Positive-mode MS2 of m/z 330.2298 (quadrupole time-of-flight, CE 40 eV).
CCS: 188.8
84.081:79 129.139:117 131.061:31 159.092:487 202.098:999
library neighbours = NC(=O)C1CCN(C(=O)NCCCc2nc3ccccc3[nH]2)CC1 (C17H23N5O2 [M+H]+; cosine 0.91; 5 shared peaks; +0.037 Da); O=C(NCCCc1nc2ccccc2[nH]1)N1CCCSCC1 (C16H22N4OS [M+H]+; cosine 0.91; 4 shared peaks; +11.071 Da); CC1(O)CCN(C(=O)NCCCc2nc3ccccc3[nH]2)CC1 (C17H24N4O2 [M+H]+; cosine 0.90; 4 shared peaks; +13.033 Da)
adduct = [M+H]+
candidate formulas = C17H32ClN3O (-2.6 ppm), C18H27N5O (+2.9 ppm), C18H35NS2 (+4.3 ppm), C15H31N5OS (-7.3 ppm); 10 CHNOPSFCl formulas within 10 ppm
formula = C18H27N5O
fragments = 202.098 C11H12N3O+, 159.092 C10H11N2+, 131.061 C8H7N2+, 129.139 C7H17N2+, 84.081 C5H10N+
smiles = CN(C)CC1CCN(C(=O)NCCCc2nc3ccccc3[nH]2)C1
